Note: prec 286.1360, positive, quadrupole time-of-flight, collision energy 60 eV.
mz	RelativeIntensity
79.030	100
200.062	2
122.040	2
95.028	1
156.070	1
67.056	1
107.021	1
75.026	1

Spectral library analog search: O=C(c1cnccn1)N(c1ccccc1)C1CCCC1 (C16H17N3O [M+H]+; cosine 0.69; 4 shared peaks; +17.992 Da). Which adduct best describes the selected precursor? [M+H]+. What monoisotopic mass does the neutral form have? 285.1277. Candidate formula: C16H16FN3O. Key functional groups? amide; benzene ring; aryl fluoride. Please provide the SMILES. O=C(c1cnccn1)N(c1ccccc1F)C1CCCC1.
